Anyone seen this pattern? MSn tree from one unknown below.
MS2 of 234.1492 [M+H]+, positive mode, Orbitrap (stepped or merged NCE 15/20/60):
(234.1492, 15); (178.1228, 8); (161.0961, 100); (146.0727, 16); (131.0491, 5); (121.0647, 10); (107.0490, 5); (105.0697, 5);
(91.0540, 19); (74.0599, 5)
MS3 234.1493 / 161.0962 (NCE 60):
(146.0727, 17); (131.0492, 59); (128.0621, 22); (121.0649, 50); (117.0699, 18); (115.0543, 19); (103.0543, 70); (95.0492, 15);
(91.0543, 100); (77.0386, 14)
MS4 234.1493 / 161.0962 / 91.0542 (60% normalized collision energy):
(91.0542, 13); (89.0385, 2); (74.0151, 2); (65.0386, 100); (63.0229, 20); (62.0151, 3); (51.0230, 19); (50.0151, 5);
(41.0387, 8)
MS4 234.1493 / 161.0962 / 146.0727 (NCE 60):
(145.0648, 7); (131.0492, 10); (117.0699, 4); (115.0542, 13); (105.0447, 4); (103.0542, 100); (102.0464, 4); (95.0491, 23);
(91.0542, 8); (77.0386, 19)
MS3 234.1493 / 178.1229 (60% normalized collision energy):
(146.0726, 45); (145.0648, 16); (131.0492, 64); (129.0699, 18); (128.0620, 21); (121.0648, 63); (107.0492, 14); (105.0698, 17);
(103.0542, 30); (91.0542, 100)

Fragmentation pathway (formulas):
C14H20NO2+, minus C3H7NO gives C11H13O+, minus C4H6O gives C7H7+
C14H20NO2+, minus C3H7NO gives C11H13O+, minus CH3 gives C10H10O+
C14H20NO2+, minus C3H4O gives C11H16NO+
Question: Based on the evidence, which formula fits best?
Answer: C14H19NO2
Question: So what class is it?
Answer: Benzenoids > Tetralins
Question: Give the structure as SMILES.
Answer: CCC(=O)NC1CCc2cccc(OC)c2C1
Question: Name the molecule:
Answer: 8-M-PDOT
